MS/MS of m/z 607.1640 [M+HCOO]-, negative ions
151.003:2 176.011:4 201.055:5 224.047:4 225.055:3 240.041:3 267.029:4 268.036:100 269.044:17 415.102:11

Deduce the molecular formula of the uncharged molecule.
C27H30O13
Write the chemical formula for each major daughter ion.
415.102 C21H19O9-, 269.044 C15H9O5-, 268.036 C15H8O5-, 267.029 C15H7O5-, 225.055 C14H9O3-, 224.047 C14H8O3-, 201.055 C12H9O3-, 176.011 C9H4O4-
Substructure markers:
151.003 = flavonoid A-ring RDA ion (1,3A-)
npclassifier:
Shikimates and Phenylpropanoids; Isoflavonoids; Isoflavones
Top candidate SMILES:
CC1OC(Oc2ccc(-c3coc4cc(OC5OC(C)C(O)C(O)C5O)cc(O)c4c3=O)cc2)C(O)C(O)C1O
Which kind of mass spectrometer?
Orbitrap ID-X
Collision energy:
60% (normalized)
